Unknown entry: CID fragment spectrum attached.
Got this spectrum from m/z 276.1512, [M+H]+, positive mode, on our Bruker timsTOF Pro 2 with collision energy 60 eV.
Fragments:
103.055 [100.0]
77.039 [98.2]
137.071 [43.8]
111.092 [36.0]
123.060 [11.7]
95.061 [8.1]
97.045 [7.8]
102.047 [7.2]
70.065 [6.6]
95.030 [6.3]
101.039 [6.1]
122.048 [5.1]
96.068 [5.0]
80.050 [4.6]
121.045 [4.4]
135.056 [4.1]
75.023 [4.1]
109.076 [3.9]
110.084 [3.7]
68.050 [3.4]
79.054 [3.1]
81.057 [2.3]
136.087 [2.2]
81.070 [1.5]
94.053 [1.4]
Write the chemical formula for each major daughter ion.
137.071 C7H9N2O+, 123.060 C8H8F+, 111.092 C6H11N2+, 103.055 C8H7+, 101.039 C8H5+, 97.045 C6H6F+, 95.030 C6H4F+, 77.039 C6H5+
Write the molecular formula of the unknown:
C15H18FN3O
Which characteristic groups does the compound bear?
amide; benzene ring; pyrazole; aryl fluoride
Known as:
N-[1-(3-fluorophenyl)ethyl]-1,3,5-trimethyl-1H-pyrazole-4-carboxamide
Report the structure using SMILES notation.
c1ccc(C(C)NC(=O)c2c(C)nn(C)c2C)cc1F
